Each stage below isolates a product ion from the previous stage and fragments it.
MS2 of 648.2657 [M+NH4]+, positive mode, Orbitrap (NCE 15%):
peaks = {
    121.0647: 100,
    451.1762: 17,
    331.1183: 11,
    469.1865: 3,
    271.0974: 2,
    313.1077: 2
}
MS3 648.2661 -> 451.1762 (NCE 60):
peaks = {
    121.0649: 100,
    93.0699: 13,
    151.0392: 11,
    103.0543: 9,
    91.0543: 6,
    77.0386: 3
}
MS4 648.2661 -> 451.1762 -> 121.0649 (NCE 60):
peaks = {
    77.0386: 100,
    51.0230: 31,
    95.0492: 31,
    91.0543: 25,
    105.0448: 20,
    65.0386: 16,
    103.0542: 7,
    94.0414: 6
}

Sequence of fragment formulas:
C32H42NO13+ -(C6H15NO6)-> C26H27O7+ -(C18H18O6)-> C8H9O+
FORMULA	C32H38O13
CLASS	Terpene glycosides
SMILES	CC=C1C(OC2OC(CO)C(O)C(O)C2O)OC=C(C(=O)OCCc2ccc(O)cc2)C1CC(=O)OCCc1ccc(O)cc1
REPORTED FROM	Fraxinus ornus, Fraxinus griffithii, Fraxinus formosana
